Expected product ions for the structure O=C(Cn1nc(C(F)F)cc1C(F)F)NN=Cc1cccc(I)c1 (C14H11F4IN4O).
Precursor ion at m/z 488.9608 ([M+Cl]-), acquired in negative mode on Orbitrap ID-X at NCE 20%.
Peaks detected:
452.9821:999 184.0310:121 167.0223:311
